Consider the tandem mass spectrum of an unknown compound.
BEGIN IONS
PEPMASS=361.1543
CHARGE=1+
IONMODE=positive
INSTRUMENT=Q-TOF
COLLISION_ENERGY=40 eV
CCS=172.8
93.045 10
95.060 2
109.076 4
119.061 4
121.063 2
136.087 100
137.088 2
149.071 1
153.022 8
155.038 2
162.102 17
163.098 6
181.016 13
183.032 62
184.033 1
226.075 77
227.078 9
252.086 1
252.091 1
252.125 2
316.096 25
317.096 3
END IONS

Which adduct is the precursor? [M+H]+. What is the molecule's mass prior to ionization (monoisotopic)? 360.1465. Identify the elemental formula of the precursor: C17H22ClN6O+. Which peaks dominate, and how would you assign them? 226.075 C10H13ClN3O+, 183.032 C8H8ClN2O+, 136.087 C7H10N3+. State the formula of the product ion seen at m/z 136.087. C7H10N3+. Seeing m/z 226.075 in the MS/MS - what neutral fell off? C7H9N3. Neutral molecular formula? C17H21ClN6O. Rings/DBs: 10. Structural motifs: amide; aniline nitrogen; pyridine; piperazine; aryl chloride. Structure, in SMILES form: Cc1nccnc1N1CCN(c2ncc(C(=O)N(C)C)cc2Cl)CC1.
